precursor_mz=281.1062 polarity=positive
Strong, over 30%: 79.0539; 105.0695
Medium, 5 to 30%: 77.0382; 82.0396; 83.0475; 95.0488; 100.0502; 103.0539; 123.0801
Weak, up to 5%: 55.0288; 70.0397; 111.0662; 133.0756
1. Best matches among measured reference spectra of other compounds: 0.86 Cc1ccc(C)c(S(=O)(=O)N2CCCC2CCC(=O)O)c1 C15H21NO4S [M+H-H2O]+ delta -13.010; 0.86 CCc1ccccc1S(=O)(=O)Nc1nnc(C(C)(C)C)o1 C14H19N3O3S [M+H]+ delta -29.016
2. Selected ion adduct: [M+H]+
3. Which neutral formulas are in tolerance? C12H16N4O2S (-1.7 ppm), C12H22ClO3P (-2.1 ppm), C7H16F4N4OS (+3.0 ppm), C14H17ClN2O2 (+3.8 ppm); 15 CHNOPSFCl formulas within 5 ppm
4. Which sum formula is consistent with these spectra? C12H16N4O2S
5. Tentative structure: Cc1ccc(S(=O)(=O)N(C)Cc2ncn[nH]2)c(C)c1
6. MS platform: Orbitrap ID-X
7. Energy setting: NCE 60
